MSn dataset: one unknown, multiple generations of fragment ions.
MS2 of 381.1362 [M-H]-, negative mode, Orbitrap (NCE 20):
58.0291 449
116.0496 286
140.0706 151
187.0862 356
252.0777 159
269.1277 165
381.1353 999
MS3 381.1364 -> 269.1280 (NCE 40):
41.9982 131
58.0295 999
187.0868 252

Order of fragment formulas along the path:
C22H22ClN2O2- -(C6H5Cl)-> C16H17N2O2-
Neutral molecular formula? C22H23ClN2O2
Common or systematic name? 1-[4-(4-chlorophenyl)-4-hydroxypiperidin-1-yl]-3-(1H-indol-3-yl)propan-1-one
Elucidated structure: O=C(CCc1c[nH]c2ccccc12)N1CCC(O)(c2ccc(Cl)cc2)CC1
